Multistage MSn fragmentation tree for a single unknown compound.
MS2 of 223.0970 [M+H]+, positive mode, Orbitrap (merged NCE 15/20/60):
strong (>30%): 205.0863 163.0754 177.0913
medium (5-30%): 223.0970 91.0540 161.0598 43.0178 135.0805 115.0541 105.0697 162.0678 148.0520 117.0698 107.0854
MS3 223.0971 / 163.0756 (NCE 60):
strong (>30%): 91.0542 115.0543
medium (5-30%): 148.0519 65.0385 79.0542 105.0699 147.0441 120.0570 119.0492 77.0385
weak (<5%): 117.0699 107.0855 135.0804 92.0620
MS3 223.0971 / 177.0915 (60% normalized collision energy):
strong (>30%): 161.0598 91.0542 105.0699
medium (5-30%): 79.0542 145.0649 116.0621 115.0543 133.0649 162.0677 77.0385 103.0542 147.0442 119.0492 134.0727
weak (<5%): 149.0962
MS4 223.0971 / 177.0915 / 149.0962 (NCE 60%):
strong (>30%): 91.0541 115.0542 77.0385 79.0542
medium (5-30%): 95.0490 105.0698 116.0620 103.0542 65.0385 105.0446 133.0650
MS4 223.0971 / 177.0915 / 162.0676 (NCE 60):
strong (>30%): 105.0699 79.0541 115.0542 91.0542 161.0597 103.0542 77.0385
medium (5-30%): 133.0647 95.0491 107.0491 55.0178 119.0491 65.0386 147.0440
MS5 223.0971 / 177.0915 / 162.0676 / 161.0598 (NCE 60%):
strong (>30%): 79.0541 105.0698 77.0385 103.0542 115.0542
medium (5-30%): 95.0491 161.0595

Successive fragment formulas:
C12H15O4+, minus C2H4O2 gives C10H11O2+
C12H15O4+, minus CH2O2 gives C11H13O2+, minus CO gives C10H13O+
C12H15O4+, minus CH2O2 gives C11H13O2+, minus CH3 gives C10H10O2+, minus H gives C10H9O2+
formula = C12H14O4
smiles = CC1=CC2=C(C)C(=O)C(C)(O)C(O)C2=CO1
